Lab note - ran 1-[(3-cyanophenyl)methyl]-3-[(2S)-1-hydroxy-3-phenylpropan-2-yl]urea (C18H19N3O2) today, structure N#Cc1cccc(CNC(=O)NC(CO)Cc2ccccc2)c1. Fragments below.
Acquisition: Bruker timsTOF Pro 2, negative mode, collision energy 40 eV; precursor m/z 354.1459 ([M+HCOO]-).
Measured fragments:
x = 131.0614, i = 100, label = C8H7N2-
x = 174.0648, i = 56
x = 174.0704, i = 26
x = 176.0702, i = 22, label = C10H10NO2-
x = 116.0495, i = 8, label = C8H6N-
x = 84.0090, i = 8, label = C3H2NO2-
x = 158.0449, i = 7
x = 77.0383, i = 7, label = C6H5-
x = 132.0799, i = 5, label = C9H10N-
x = 91.0546, i = 5, label = C7H7-
x = 157.0373, i = 5
Collision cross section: 189.6
